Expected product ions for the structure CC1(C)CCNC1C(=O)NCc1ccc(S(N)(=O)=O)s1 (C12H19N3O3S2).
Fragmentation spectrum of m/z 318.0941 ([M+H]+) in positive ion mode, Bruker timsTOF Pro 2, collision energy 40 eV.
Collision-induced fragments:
mz,intensity
82.0656,43
83.0735,55
96.0810,32
98.0970,999
112.0219,57
175.9840,23
